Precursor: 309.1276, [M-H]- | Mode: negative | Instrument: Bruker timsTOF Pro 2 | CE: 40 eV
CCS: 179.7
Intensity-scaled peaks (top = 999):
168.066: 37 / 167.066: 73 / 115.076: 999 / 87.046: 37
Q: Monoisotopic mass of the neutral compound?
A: 310.1351
Q: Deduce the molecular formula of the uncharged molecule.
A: C15H22N2O3S
Q: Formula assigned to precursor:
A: C15H21N2O3S-
Q: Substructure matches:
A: ester; amide; thiazole
Q: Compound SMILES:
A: CCOC(=O)C(C)(C)C(=O)Nc1nc2c(s1)CCCCC2
Q: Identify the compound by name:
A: ethyl 2-({4H,5H,6H,7H,8H-cyclohepta[d][1,3]thiazol-2-yl}carbamoyl)-2,2-dimethylacetate
